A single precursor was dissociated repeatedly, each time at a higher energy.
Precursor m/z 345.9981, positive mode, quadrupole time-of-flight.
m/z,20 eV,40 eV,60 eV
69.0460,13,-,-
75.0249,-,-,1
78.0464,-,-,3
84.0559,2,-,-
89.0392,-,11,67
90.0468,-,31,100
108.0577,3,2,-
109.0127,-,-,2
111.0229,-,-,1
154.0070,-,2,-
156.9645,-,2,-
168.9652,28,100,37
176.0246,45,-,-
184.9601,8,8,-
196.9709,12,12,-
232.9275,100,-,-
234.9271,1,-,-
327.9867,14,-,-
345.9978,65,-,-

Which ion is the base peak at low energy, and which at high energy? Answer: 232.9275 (C7H6BrO2S+) and 90.0468 (C7H6+), respectively.
- Precursor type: [M+H]+
- Formula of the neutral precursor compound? C10H12BrN5O2S
- SMILES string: Cc1ccc(S(=O)(=O)NCc2nnn(C)n2)c(Br)c1
